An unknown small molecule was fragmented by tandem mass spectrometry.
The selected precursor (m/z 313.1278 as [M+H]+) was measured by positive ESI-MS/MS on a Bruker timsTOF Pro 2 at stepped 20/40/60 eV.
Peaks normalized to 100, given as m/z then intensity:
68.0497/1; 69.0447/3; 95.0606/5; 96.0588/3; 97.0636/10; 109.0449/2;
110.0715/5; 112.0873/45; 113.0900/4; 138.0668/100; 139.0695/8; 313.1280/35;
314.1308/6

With [M+H]+ as the ion type, we get M = 313.1278 - 1.0073 = 312.1205.
Accurate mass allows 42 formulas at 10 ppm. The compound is C14H15F3N4O (+2.3 ppm, 8 rings plus double bonds).
Going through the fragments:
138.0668 C6H8N3O+, loss of C8H8F3N
112.0873 C5H10N3+, loss of C9H6F3NO
110.0715 C5H8N3+, loss of C9H8F3NO
95.0606 C5H7N2+, loss of C9H9F3N2O
We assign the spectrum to 3-(1,3-dimethyl-1H-pyrazol-5-yl)-1-(2,2,2-trifluoro-1-phenylethyl)urea, formula C14H15F3N4O, SMILES Cc1cc(NC(=O)NC(c2ccccc2)C(F)(F)F)n(C)n1.
